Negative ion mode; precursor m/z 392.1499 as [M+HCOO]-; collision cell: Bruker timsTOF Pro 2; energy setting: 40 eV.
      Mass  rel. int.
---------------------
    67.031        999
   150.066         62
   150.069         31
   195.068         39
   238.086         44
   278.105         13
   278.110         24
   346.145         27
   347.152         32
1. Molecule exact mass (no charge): 347.1513
2. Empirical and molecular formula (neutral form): C17H22ClN5O
3. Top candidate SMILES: O=C(NCCCn1ccnc1)NC1CCN(c2cccc(Cl)c2)C1
